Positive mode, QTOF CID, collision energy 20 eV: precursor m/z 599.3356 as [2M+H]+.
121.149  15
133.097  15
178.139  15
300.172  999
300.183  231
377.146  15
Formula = C17H21N3O2
Fragments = 300.172 C17H22N3O2+
Groups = lactam, aniline nitrogen, benzene ring
Smiles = O=C1CCCc2cc(NC3CCN(C4CC4)C3=O)ccc2N1
